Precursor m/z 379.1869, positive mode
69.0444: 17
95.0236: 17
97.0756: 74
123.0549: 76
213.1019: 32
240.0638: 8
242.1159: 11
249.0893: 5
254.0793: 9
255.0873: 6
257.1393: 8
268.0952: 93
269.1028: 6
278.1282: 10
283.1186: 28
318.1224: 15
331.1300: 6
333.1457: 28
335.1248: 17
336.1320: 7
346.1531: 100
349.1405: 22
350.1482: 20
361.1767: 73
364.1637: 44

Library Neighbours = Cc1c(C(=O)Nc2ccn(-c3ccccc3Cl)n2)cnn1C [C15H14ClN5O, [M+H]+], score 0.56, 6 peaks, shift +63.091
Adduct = [M+H]+
Candidate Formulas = C15H23ClN10 (+0.1 ppm), C20H22N6O2 (-2.1 ppm), C18H31ClO6 (-3.4 ppm), C17H31FN2O2S2 (-3.9 ppm); 42 CHNOPSFCl formulas within 5 ppm
Formula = C20H22N6O2
Fragments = 364.1637 C19H20N6O2+, 361.1767 C20H21N6O+, 346.1531 C19H18N6O+, 333.1457 C18H17N6O+, 283.1186 C15H15N4O2+, 268.0952 C14H12N4O2+, 123.0549 C6H7N2O+, 97.0756 C5H9N2+
Rdbe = 13
Smiles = c1cc(OC)c2cc(-c3cc(NC(=O)c4ccnn4CC)n[nH]3)n(CC)c2c1
Instrument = Orbitrap ID-X
Collision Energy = 45% (normalized)
